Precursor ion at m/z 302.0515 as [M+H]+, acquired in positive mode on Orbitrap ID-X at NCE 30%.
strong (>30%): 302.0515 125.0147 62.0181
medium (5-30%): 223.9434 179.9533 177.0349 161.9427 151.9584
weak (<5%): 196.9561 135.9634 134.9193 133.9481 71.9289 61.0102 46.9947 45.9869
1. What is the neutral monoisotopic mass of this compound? 301.0440
2. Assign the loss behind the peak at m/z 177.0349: C7H6Cl
3. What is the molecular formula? C15H12ClN3S
4. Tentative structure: Clc1cccc(CSc2ncn(-c3ccccc3)n2)c1
5. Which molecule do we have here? 3-chlorobenzyl1-phenyl-1H-1,2,4-triazol-3-ylsulfide
